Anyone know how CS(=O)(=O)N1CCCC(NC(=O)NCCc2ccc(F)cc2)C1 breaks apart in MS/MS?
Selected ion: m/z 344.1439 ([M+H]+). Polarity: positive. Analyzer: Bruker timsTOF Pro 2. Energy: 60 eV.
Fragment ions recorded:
{"peakList": [[162.059, 18], [123.061, 17], [108.012, 10], [103.055, 24], [84.081, 100], [83.073, 6], [82.065, 5], [77.039, 6], [68.050, 2]]}
CCS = 173.1
